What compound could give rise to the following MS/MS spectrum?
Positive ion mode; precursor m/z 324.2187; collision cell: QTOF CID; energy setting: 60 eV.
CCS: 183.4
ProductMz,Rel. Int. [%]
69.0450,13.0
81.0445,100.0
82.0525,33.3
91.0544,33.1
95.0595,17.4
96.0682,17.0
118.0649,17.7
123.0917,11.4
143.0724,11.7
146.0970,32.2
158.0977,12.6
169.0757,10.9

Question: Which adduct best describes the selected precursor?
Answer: [M+H]+
Question: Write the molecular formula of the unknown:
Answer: C19H25N5
Question: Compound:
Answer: 5-ethyl-1-(2-methylphenyl)-N-{[1-(propan-2-yl)-1H-imidazol-5-yl]methyl}-1H-pyrazol-4-amine
Question: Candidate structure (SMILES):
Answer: CCc1c(NCc2cncn2C(C)C)cnn1-c1ccccc1C
